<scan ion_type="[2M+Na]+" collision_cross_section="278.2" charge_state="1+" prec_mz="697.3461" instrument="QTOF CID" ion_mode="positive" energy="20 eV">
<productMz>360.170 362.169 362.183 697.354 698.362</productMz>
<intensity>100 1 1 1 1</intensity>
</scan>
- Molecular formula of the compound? C20H23N3O2
